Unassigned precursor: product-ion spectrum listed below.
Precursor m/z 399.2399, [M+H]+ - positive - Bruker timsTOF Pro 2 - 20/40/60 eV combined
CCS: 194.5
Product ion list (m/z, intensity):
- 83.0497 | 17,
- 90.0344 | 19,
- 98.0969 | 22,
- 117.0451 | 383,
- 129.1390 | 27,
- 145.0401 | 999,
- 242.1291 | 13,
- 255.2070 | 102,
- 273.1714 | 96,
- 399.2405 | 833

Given [M+H]+, one obtains M = 399.2399 - 1.0073 = 398.2326 Da.
10 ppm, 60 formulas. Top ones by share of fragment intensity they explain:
C22H30N4O3 +2.1 ppm, 100%
C16H31N8O2P +4.7 ppm, 99%
C15H27FN10O2 +6.0 ppm, 99%
Tie-break: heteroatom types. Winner C22H30N4O3 (+2.1 ppm, RDBE 10); runner-up C16H31N8O2P needs more element kinds.
Breaking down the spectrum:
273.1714 C15H21N4O+, loss of C7H10O2
255.2070 C14H27N2O2+, loss of C8H4N2O
145.0401 C8H5N2O+, loss of C14H26N2O2
117.0451 C7H5N2+, loss of C15H26N2O3
For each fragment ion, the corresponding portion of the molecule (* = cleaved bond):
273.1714 *N(C)CC1CCCN(C(=O)c2cnc3cc[nH]c3c2)C1
255.2070 *N1CCCC(CN(C)C(=O)CCC2CCOC2)C1
145.0401 *C(=O)c1cnc2cc[nH]c2c1
117.0451 *c1cnc2cc[nH]c2c1
The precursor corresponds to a C22H30N4O3 species with structure CN(CC1CCCN(C(=O)c2cnc3cc[nH]c3c2)C1)C(=O)CCC1CCOC1.
